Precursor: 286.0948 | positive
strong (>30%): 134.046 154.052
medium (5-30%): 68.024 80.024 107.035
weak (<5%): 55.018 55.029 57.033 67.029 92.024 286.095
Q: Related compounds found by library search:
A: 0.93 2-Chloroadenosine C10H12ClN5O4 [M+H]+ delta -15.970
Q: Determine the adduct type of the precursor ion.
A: [M+H]+
Q: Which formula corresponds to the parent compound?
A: C10H12FN5O4
Q: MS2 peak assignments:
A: 154.052 C5H5FN5+; 134.046 C5H4N5+
Q: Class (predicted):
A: Nucleosides, nucleotides, and analogues > Purine nucleosides
Q: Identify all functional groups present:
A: alcohol, imidazole, pyrimidine, aryl fluoride
Q: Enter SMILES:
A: Nc1nc(F)nc2c1ncn2C1OC(CO)C(O)C1O
Q: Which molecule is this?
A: Fludarabine
Q: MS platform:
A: Orbitrap ID-X, MSn scans merged into one pseudo-MS2
Q: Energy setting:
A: NCE 20/30/40/60 merged
